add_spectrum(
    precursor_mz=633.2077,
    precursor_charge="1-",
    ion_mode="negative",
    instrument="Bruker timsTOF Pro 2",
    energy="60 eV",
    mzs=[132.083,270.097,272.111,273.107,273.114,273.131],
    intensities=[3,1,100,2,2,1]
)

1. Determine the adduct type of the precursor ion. [2M-H]-
2. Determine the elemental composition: C17H19NO3S
3. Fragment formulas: 272.111 C16H18NOS-
4. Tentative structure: s1cccc1CCC(=O)Nc1ccc(C(C)(C)C(=O)O)cc1
